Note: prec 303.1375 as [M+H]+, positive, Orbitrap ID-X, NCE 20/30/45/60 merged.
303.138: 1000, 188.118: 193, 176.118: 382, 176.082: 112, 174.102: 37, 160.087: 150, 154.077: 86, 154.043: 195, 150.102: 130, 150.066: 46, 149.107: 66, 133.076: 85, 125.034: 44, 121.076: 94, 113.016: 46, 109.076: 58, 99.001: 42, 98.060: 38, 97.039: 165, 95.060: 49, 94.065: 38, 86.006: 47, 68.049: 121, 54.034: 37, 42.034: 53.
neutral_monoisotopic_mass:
302.1314
Empirical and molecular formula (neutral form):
C14H18N6S
What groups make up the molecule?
pyrimidine
Structure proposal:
Cc1cc(NC2CN(c3nnc(C)s3)C2)nc(C2CC2)n1
